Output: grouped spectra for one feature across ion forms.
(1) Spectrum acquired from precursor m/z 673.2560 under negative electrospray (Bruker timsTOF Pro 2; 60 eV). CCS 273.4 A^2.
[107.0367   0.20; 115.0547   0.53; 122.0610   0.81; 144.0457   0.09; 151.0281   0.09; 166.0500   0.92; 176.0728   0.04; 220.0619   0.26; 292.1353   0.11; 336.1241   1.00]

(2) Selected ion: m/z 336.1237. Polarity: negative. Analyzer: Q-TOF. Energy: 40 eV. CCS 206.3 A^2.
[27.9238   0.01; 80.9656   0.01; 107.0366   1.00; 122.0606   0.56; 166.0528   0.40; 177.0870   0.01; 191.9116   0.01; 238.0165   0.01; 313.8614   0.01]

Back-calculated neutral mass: 337.1316 from 673.2560 as [2M-H]-, 337.1310 from 336.1237 as [M-H]-.
{"formula": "C20H19NO4", "fragments": "from the [M-H]- precursor, 166.0528 C8H8NO3-, 122.0606 C7H8NO-", "smiles": "COc1cc(NC(=O)C2CC23CCc2ccccc23)ccc1C(=O)O"}
